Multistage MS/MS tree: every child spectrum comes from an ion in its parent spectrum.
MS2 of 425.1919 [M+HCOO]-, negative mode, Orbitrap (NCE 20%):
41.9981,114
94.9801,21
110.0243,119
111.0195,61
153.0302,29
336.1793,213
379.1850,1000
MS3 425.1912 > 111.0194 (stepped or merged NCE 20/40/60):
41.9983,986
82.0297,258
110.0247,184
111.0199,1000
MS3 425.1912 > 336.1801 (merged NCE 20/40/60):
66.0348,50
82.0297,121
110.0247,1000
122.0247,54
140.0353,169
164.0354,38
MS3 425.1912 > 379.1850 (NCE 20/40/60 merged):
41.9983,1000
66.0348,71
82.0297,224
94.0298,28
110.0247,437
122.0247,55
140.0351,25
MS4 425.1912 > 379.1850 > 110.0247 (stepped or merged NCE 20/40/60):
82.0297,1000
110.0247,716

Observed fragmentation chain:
C20H29N2O8- -(C16H26O6)-> C4H3N2O2-
C20H29N2O8- -(C2H3NO3)-> C18H26NO5-
C20H29N2O8- -(CH2O2)-> C19H27N2O6- -(C14H23NO4)-> C5H4NO2-
Empirical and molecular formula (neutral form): C19H28N2O6
Superclass/class: Nucleosides, nucleotides, and analogues / Pyrimidine nucleosides
Q: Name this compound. Simamycin
Proposed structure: OC1C(O)C(COCC=C(C)CCC=C(C)C)OC1n1ccc(=O)[nH]c1=O
